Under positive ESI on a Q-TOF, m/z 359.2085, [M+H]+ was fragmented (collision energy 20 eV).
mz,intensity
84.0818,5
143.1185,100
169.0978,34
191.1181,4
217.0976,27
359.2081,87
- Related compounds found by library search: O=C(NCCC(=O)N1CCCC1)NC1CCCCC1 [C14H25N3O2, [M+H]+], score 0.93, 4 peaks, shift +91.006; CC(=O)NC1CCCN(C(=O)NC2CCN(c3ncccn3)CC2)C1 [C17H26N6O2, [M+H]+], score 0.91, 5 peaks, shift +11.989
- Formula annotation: C19H26N4O3
- Are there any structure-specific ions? 84.0818 = tetrahydropyridinium (piperidine type)
- 2D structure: CC(=O)NC1CCCN(C(=O)NC2CC(C)N(c3ccccc3)C2=O)C1
